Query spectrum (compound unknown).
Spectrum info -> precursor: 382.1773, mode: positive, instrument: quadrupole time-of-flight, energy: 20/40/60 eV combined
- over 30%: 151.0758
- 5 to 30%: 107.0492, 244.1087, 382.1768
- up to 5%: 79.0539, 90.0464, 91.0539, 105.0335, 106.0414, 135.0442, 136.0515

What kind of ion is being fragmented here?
[M+H]+
Q: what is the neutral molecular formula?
C21H23N3O4
Annotation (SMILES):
CCOc1ccc(-n2ccnc(NCc3ccc(OC)c(OC)c3)c2=O)cc1
